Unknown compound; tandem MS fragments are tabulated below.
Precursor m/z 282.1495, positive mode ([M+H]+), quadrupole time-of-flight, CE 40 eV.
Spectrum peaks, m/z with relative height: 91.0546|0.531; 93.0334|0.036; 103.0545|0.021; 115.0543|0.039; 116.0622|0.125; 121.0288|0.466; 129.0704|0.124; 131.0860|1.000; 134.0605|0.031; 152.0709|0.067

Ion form [M+H]+; neutral M computed as 282.1495 - 1.0073 = 281.1422.
17 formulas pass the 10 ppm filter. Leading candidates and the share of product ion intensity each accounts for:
C15H20FNO3 -1.8 ppm, 100%
C18H19NO2 +2.3 ppm, 100%
C11H16FN7O +7.8 ppm, 78%
C15H23NO2S -9.7 ppm, 100%
Candidate C18H19NO2 preferred (+2.3 ppm, RDBE 10); candidates such as C15H20FNO3 achieve the same coverage only with more heteroatom kinds.
Top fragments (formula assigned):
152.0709 C8H10NO2+, loss of C10H10
134.0605 C8H8NO+, loss of C10H12O
131.0860 C10H11+, loss of C8H9NO2
129.0704 C10H9+, loss of C8H11NO2
121.0288 C7H5O2+, loss of C11H15N
116.0622 C9H8+, loss of C9H12NO2
115.0543 C9H7+, loss of C9H13NO2
93.0334 C6H5O+, loss of C12H15NO
91.0546 C7H7+, loss of C11H13NO2; benzyl/tropylium
Bond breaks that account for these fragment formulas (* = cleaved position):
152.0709 *N(C)C(=O)c1ccccc1O
134.0605 *c1ccccc1C(=O)N(*)C
131.0860 *C1CCc2ccccc2C1
129.0704 *C1CCc2ccccc2C1
Matched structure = 2-hydroxy-N-methyl-N-(1,2,3,4-tetrahydronaphthalen-2-yl)benzamide, C18H19NO2, CN(C(=O)c1ccccc1O)C1CCc2ccccc2C1
